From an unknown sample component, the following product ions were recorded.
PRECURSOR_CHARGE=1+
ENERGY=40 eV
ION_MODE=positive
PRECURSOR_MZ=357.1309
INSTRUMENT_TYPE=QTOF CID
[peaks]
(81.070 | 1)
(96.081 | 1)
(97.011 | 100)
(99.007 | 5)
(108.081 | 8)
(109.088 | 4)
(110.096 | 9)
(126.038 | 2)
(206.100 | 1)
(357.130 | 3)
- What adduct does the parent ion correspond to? [M+H]+
- What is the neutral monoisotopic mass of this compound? 356.1228
- formula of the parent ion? C16H25N2O3S2+
- Note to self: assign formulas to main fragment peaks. 110.096 C7H12N+, 109.088 C7H11N+, 108.081 C7H10N+, 97.011 C5H5S+
- Assignment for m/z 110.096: C7H12N+
- Molecular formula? C16H24N2O3S2
- Anyone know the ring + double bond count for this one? 6
- Canonical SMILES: CCS(=O)(=O)CC(=O)N(Cc1ccsc1)C1CC12CCNCC2
